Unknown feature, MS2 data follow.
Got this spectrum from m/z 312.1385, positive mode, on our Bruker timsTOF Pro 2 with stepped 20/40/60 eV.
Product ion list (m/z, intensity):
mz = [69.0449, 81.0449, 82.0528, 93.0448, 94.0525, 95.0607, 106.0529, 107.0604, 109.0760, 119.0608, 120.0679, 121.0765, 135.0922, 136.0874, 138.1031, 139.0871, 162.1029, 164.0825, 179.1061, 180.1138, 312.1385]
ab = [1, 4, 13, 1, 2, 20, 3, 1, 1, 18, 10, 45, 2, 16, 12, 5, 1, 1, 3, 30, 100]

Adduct [M+H]+ -> M = 312.1385 - 1.0073 = 311.1312 Da
Elemental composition C14H21N3O3S (+2.8 ppm, RDBE 6), picked from 33 formulas within 10 ppm.
Interpreting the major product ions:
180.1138 C9H14N3O+, loss of C5H8O2S
138.1031 C7H12N3+, loss of C7H10O3S
136.0874 C7H10N3+, loss of C7H12O3S
121.0765 C7H9N2+, loss of C7H13NO3S
119.0608 C7H7N2+, loss of C7H15NO3S
95.0607 C5H7N2+, loss of C9H15NO3S
82.0528 C4H6N2+, loss of C10H16NO3S
Which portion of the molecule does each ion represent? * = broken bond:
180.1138 *CC(=O)NC1CCc2nccn2C1
138.1031 *NC1CCc2nccn2C1
136.0874 *NC1CCc2nccn2C1
121.0765 *C1CCc2nccn2C1
The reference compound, O=C(CS(=O)(=O)C1CCCC1)NC1CCc2nccn2C1, has the formula C14H21N3O3S.
